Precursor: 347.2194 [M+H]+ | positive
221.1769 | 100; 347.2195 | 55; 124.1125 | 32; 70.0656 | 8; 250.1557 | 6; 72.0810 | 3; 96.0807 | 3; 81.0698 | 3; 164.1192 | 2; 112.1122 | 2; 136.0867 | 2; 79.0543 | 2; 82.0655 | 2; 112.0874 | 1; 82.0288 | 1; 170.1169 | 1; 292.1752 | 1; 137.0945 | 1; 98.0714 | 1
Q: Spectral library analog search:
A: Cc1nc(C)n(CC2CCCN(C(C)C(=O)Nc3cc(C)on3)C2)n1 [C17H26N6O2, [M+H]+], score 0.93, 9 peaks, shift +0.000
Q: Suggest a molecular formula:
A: C17H26N6O2
Q: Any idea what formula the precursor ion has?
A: C17H27N6O2+
Q: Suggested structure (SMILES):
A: Cc1cc(NC(=O)C(C)N2CCCC(Cn3nc(C)nc3C)C2)on1
Q: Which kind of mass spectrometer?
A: Bruker timsTOF Pro 2
Q: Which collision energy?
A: 20/40/60 eV combined
Q: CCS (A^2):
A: 182.4
